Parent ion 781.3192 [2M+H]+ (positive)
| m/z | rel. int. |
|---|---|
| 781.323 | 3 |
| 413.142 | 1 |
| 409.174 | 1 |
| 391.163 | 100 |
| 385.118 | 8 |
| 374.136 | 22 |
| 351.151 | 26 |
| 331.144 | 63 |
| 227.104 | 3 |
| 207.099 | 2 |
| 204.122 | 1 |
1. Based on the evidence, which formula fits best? C21H21F3N2O2
2. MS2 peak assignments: 391.163 C21H22F3N2O2+, 351.151 C21H20FN2O2+, 331.144 C21H19N2O2+
3. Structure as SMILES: NC(=O)c1cccc(NC(=O)C2(c3cccc(C(F)(F)F)c3)CCCCC2)c1
4. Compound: 3-{1-[3-(trifluoromethyl)phenyl]cyclohexaneamido}benzamide
5. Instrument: Bruker timsTOF Pro 2
6. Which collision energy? stepped 20/40/60 eV
7. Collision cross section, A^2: 269.5
